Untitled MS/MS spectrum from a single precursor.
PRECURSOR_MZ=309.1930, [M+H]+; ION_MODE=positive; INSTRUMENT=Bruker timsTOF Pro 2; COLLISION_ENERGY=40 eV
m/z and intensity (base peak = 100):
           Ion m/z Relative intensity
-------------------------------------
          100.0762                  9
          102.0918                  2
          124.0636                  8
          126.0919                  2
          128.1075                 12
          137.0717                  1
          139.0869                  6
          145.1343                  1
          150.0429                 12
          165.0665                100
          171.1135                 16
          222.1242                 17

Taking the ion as [M+H]+, the neutral mass is 309.1930 - 1.0073 = 308.1857 Da.
Filtering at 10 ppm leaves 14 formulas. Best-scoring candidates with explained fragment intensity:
C12H25FN4O4 -0.8 ppm, 23%
C13H29N2O4P -2.5 ppm, 23%
C15H24N4O3 +2.9 ppm, 100%
C9H25N8O2P +6.2 ppm, 30%
Assigned: C15H24N4O3; ppm error +2.9; rings + double bonds 6.
Observed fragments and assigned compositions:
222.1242 C11H16N3O2+, loss of morpholine (C4H9NO)
171.1135 C8H15N2O2+, loss of C7H10N2O
165.0665 C8H9N2O2+, loss of C7H16N2O
150.0429 C7H6N2O2+, loss of C8H19N2O
139.0869 C7H11N2O+, loss of C8H14N2O2
128.1075 C7H14NO+, loss of C8H11N3O2
124.0636 C6H8N2O+, loss of C9H17N2O2
100.0762 C5H10NO+, loss of C10H15N3O2; methylene-morpholinium
All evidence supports C15H24N4O3 with the connectivity COc1ncc(C)cc1NC(=O)NCCCN1CCOCC1.
